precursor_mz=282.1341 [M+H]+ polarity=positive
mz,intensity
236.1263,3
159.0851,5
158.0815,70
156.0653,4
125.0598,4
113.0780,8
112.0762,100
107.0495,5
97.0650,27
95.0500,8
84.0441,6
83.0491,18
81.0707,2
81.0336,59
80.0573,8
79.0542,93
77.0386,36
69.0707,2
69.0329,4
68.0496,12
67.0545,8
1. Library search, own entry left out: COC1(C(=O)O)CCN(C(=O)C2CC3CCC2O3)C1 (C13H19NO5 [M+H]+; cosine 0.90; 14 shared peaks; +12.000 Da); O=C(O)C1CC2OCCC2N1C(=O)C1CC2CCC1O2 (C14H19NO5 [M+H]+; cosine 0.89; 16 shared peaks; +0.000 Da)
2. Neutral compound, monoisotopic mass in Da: 281.1263
3. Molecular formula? C14H19NO5
4. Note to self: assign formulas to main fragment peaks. 158.0815 C7H12NO3+, 112.0762 C6H10NO+, 81.0336 C5H5O+, 79.0542 C6H7+, 77.0386 C6H5+
5. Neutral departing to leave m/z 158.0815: C7H8O2
6. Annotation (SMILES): O=C(C1CC2CCC1O2)N1CC2CCOC2(C(=O)O)C1
7. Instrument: Bruker timsTOF Pro 2
8. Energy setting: 40 eV
9. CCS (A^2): 161.9
